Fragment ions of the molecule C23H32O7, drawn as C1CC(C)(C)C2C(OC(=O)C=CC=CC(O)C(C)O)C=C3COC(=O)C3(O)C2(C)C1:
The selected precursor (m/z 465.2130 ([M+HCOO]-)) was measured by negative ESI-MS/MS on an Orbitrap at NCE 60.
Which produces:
153.0554  2 "C8H9O3-"; 109.0292  6 "C6H5O2-"; 83.0499  9 "C5H7O-"; 81.0343  11 "C5H5O-"; 44.9978  100 "CHO2-"
